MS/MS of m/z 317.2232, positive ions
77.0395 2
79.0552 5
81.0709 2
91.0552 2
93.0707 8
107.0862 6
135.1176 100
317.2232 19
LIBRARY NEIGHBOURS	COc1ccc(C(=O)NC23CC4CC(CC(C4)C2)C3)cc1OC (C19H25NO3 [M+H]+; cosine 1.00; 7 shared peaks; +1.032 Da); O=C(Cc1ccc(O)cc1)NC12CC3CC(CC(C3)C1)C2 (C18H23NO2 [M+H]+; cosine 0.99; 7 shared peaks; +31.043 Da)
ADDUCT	[M+H]+
FORMULA	C19H28N2O2
PRECURSOR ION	C19H29N2O2+
NAME	N-(adamantan-1-yl)-N-(2-cyanoethyl)-2-methyloxolane-3-carboxamide
SMILES	CC1OCCC1C(=O)N(CCC#N)C12CC3CC(CC(C3)C1)C2
INSTRUMENT	Bruker timsTOF Pro 2
COLLISION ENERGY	20/40/60 eV combined
CCS	172.5
